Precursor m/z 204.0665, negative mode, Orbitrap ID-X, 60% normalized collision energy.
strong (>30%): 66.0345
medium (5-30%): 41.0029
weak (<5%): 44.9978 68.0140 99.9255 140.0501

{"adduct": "[M-H]-", "formula": "C11H11NO3", "precursor_ion": "C11H10NO3-", "rdbe": "7", "class": "Benzenoids / Benzene and substituted derivatives", "smiles": "O=C(O)CC1CC(c2ccccc2)=NO1", "name": "Zenuzolac"}
